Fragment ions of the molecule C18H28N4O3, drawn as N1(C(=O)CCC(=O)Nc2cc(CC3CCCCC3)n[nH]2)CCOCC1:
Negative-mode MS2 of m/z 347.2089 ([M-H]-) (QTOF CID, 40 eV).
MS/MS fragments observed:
Major (> 30 %): 178.1350, 232.1466, 260.1410. Moderate (5–30 %): 204.1142, 216.1511. Minor (≤ 5 %): 214.1348, 347.2092.
CCS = 192.4
